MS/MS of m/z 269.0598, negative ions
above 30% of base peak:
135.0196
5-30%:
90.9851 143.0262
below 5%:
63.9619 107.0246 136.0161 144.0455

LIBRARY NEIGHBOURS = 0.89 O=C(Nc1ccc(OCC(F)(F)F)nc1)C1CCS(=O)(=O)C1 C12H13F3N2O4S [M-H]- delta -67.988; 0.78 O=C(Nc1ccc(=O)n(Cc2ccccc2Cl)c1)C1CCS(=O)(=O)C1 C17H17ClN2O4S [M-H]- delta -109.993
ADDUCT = [M-H]-
FORMULA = C11H14N2O4S
PRECURSOR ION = C11H13N2O4S-
SMILES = COc1ccc(NC(=O)C2CCS(=O)(=O)C2)cn1
INSTRUMENT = Bruker timsTOF Pro 2
COLLISION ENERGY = 60 eV
CCS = 182.4
